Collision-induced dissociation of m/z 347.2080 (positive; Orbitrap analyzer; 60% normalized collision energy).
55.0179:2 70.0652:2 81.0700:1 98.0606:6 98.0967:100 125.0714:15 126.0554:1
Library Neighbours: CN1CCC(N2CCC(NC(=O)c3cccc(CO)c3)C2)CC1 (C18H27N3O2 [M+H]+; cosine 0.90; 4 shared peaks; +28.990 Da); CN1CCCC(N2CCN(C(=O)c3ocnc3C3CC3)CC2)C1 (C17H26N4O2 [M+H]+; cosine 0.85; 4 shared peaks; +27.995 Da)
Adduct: [M+H]+
Candidate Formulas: C18H26N4O3 (+0.7 ppm), C11H26N10OS (-1.3 ppm), C18H34O2S2 (+2.0 ppm), C17H30O7 (+4.5 ppm); 16 CHNOPSFCl formulas within 5 ppm
Formula: C18H26N4O3
Smiles: Cc1ncnc(OCC2CCN(C(=O)C3CCC(=O)NC3)CC2)c1C
